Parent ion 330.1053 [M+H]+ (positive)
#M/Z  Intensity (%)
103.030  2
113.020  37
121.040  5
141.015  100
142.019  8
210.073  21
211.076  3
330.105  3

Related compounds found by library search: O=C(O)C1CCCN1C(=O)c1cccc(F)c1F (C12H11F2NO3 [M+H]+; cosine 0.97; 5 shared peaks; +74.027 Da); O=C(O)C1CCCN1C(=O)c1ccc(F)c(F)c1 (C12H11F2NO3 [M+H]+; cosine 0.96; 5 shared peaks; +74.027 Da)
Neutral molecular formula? C17H13F2N3O2
Please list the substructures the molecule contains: amide; nitrile; benzene ring; pyridine; pyrrolidine; aryl fluoride
In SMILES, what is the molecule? N#Cc1ccc(OC2CCN(C(=O)c3ccc(F)c(F)c3)C2)nc1
Substance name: 6-{[1-(3,4-difluorobenzoyl)pyrrolidin-3-yl]oxy}pyridine-3-carbonitrile
Instrument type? Bruker timsTOF Pro 2
Which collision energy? 20/40/60 eV combined
Collision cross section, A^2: 177.5
